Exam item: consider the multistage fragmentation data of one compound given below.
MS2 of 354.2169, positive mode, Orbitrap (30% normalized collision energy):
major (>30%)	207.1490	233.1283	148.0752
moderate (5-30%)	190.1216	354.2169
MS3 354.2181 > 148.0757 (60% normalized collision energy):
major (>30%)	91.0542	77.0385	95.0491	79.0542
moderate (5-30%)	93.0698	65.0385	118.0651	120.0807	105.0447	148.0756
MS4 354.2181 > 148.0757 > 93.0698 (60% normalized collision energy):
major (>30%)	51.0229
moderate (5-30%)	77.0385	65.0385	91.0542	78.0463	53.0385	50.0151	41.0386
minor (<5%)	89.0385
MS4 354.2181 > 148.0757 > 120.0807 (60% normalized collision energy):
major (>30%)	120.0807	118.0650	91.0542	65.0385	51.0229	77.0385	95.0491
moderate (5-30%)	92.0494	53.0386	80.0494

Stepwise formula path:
C21H28N3O2+ -(C12H18N2O)-> C9H10NO+ -(C2HNO)-> C7H9+
C21H28N3O2+ -(C12H18N2O)-> C9H10NO+ -(CO)-> C8H10N+
Question: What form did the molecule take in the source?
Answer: [M+H]+
Question: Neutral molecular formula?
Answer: C21H27N3O2
Question: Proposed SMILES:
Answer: COc1ccccc1N1CCC(CNC(=O)c2cc3c([nH]2)CCCC3)C1
